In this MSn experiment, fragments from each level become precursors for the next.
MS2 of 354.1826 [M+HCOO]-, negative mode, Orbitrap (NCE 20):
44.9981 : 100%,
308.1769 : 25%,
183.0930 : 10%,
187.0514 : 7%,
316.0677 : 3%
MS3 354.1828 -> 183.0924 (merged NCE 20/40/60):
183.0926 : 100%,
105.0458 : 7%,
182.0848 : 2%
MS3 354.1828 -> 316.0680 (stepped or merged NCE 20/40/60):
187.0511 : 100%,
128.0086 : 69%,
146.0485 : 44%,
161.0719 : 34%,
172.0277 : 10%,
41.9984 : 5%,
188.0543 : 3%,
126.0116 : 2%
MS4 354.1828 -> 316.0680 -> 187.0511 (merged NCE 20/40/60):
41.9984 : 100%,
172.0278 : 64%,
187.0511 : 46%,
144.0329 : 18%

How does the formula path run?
C20H24N3O3- -(C8H13NO3)-> C12H11N2-
Question: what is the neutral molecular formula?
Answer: C19H23N3O
Question: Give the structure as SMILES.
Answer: O=C(Nc1ccc(Nc2ccccc2)cc1)NC1CCCCC1
